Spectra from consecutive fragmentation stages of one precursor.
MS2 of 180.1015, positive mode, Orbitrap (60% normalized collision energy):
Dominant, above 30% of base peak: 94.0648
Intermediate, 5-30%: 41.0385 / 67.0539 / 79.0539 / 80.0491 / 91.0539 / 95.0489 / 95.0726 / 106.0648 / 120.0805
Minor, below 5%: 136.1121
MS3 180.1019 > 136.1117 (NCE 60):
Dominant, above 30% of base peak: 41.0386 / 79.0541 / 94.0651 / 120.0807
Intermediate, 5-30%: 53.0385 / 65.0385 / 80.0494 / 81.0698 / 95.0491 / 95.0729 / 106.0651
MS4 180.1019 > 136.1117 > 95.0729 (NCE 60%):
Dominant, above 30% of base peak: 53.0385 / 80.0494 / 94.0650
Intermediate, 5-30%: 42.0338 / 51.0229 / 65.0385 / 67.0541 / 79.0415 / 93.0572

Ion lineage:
C10H14NO2+ -(CO2)-> C9H14N+ -(C3H5)-> C6H9N+
Ionization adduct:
[M+H]+
Write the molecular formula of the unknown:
C10H13NO2
Please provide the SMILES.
Cc1cc(C(=O)O)c(C)n1C1CC1
